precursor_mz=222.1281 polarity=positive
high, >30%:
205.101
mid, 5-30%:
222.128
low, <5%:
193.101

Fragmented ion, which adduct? [M+H]+
MONOISOTOPIC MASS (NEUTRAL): 221.1204
Formula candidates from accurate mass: C16H15N (+1.7 ppm), C13H16FNO (-3.5 ppm), C6H13F2N7 (+3.5 ppm), C8H19N3O2S (+4.6 ppm)
Deduce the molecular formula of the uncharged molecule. C16H15N
Any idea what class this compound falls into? Benzenoids / Dibenzocycloheptenes
SMILES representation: CC12NC(Cc3ccccc31)c1ccccc12
Instrument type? Orbitrap ID-X
Which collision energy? NCE 30
